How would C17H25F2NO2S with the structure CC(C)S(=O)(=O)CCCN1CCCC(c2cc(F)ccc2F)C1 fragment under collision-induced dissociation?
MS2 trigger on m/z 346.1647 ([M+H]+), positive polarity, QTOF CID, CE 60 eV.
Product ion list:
64.970(0.03) = HO2S+,82.066(0.05) = C5H8N+,83.074(0.11) = C5H9N+,98.097(0.03) = C6H12N+,107.017(0.28) = C3H7O2S+,127.036(0.80) = C7H5F2+,133.046(0.05),141.052(0.05) = C8H7F2+,147.061(0.04) = C10H8F+,153.052(0.30) = C9H7F2+,167.067(0.63) = C10H9F2+,168.065(0.14),181.083(0.06) = C11H11F2+,196.094(0.55) = C11H12F2N+,210.110(1.00) = C12H14F2N+,238.140(0.04) = C14H18F2N+
CCS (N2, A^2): 178.4
